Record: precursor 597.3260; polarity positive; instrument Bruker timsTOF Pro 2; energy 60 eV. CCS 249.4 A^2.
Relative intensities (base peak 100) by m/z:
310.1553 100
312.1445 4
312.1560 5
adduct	[2M+Na]+
neutral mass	287.1667
formula	C13H25N3O2S
rdbe	3
name	1-ethyl-N,N-bis(2-methylpropyl)-1H-imidazole-4-sulfonamide
smiles	CCn1cnc(S(=O)(=O)N(CC(C)C)CC(C)C)c1
